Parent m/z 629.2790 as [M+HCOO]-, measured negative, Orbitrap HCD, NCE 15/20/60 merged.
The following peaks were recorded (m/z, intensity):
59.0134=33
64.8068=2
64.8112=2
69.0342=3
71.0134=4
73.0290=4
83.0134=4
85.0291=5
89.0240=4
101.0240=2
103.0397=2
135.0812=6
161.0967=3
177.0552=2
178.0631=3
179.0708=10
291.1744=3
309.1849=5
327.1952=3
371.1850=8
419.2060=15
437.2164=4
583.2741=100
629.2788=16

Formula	C29H44O12
Class	Steroid lactones
Name	ouabain
Smiles	CC1OC(OC2CC(O)C3(CO)C4C(O)CC5(C)C(C6=CC(=O)OC6)CCC5(O)C4CCC3(O)C2)C(O)C(O)C1O
